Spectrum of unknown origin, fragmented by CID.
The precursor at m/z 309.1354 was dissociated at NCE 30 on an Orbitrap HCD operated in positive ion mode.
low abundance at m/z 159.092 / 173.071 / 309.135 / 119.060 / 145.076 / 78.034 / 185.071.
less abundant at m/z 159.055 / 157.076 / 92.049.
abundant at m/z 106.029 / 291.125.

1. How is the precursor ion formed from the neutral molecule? [M+H]+
2. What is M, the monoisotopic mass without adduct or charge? 308.1273
3. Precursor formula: C17H17N4O2+
4. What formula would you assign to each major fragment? 291.125 C17H15N4O+, 157.076 C10H9N2+, 106.029 C6H4NO+
5. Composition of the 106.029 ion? C6H4NO+
6. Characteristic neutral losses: H2O (water) to 291.125
7. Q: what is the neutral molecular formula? C17H16N4O2
8. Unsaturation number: 12
9. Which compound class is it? Azoles / Pyrazoles
10. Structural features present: amide, benzene ring, pyridine, pyrazole
11. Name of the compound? nifenazone
12. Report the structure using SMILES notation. c1ccccc1-n1c(=O)c(NC(=O)c2cccnc2)c(C)n1C
